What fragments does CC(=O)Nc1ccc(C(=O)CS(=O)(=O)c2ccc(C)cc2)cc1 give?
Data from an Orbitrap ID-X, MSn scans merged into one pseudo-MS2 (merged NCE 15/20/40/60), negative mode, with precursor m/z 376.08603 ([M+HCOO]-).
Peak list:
+++ [> 30 %]: m/z 330.08020 [C17H16NO4S-]
++ [5–30 %]: m/z 63.96223 [O2S-] / 78.98575 [CH3O2S-] / 107.05006 [C7H7O-] / 133.05313 [C8H7NO-] / 134.06095 [C8H8NO-] / 147.06869 [C9H9NO-] / 154.00911 [C7H6O2S-] / 155.01690 [C7H7O2S-] / 160.04012 [C9H6NO2-] / 169.03250 [C8H9O2S-] / 175.06357 [C10H9NO2-] / 195.01174 [C9H7O3S-] / 224.10759
+ [≤ 5 %]: m/z 91.05522 [C7H7-] / 92.05043 [C6H6N-] / 132.04531 [C8H6NO-] / 158.06087 [C10H8NO-] / 176.07143 [C10H10NO2-] / 266.11806
